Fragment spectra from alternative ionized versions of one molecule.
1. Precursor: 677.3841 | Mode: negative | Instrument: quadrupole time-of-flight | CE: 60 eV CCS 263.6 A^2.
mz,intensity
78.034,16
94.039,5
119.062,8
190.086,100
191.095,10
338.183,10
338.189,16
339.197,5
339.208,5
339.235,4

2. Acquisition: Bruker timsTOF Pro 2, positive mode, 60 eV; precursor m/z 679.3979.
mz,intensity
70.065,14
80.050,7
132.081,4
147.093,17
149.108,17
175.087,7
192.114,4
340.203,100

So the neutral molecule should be 339.1957 from 677.3841 as [2M-H]-, 339.1953 from 679.3979 as [2M+H]+.
Question: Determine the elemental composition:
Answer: C20H25N3O2
Question: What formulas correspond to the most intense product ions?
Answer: from the [2M-H]- precursor, 338.189 C20H24N3O2-, 190.086 C11H12NO2-, 119.062 C7H7N2-, 78.034 C5H4N-
Question: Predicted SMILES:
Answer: c1cnccc1C1CCCN1C(=O)NC(C)CCc1ccc(O)cc1
